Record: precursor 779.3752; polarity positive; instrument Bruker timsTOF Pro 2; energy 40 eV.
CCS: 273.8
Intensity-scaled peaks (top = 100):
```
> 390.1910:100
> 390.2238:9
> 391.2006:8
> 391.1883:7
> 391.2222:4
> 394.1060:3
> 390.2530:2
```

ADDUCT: [2M+H]+
FORMULA: C22H23N5O2
